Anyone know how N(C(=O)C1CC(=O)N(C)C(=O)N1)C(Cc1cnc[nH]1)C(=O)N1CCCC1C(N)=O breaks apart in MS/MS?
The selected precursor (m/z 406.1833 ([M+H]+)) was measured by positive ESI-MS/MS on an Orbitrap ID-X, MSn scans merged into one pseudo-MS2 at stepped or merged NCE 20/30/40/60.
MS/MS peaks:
406.1827|0.19; 292.1038|0.38; 264.1087|0.53; 233.0669|0.05; 190.0611|0.08; 162.0662|0.03; 136.0505|0.05; 127.0502|0.04; 115.0864|0.60; 110.0712|1.00; 93.0446|0.05; 83.0603|0.09; 70.0650|0.48; 58.0287|0.05; 56.0494|0.04
